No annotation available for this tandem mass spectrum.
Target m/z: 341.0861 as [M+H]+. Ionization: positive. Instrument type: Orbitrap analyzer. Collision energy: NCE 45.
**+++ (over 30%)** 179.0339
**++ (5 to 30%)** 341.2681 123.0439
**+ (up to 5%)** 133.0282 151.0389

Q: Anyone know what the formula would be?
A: C15H16O9
Q: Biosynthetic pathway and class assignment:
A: Shikimates and Phenylpropanoids > Coumarins
Q: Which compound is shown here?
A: Cichoriin
Q: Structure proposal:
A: O=c1ccc2cc(O)c(OC3OC(CO)C(O)C(O)C3O)cc2o1
Q: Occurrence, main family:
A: Asteraceae
